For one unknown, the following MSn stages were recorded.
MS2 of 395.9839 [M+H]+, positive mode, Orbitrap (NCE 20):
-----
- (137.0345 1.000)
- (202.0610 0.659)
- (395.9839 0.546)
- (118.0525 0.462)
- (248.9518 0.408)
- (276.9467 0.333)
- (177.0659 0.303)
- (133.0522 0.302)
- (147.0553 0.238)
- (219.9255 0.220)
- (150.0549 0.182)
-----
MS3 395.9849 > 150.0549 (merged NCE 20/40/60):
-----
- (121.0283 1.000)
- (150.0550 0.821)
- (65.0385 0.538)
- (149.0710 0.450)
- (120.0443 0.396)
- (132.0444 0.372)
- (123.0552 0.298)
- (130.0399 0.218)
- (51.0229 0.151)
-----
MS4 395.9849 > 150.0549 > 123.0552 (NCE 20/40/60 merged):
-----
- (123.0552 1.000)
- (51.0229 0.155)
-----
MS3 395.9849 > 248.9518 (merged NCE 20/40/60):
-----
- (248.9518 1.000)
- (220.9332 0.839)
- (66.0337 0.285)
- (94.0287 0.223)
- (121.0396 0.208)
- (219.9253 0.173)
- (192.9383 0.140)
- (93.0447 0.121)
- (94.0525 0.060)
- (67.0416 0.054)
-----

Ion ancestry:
C14H11IN3O3+ -(C6H3IN2O)-> C8H8NO2+
C14H11IN3O3+ -(C8H5NO2)-> C6H6IN2O+
FORMULA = C14H10IN3O3
SMILES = N#Cc1ccccc1OCC(=O)NN=Cc1ccc(I)o1
